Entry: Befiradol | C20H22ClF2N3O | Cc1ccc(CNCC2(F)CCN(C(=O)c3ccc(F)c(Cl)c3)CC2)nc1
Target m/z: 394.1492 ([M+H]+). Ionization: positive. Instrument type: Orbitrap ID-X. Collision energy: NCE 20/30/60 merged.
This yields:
79.0540   0.09 = C6H7+ | 94.0649   0.04 = C6H8N+ | 95.0489   0.03 | 106.0650   0.09 = C7H8N+ | 107.0728   0.09 = C7H9N+ | 123.0917   0.06 = C7H11N2+ | 124.0756   0.47 = C7H10NO+ | 135.0917   0.06 = C8H11N2+ | 156.9852   1.00 = C7H3ClFO+ | 201.1389   0.03 = C13H17N2+ | 224.0642   0.03 = C12H12ClFN+ | 238.0434   0.08 = C12H10ClFNO+ | 240.0591   0.05 = C12H12ClFNO+ | 252.0591   0.13 = C13H12ClFNO+ | 374.1438   0.32 = C20H22ClFN3O+ | 394.1509   0.07 = C20H23ClF2N3O+
